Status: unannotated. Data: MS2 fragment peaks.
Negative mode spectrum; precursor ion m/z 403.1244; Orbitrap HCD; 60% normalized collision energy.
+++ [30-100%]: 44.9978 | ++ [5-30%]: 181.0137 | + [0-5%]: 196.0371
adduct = [M+HCOO]-
formula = C16H22O9
smiles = COC(=O)c1cc(OC)c(OC2OC(C)C(O)C(O)C2O)c(OC)c1
name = 3,5-Dimethoxy-4-[(alpha-L-rhamnopyranosyl)oxy]benzoic acid methyl ester
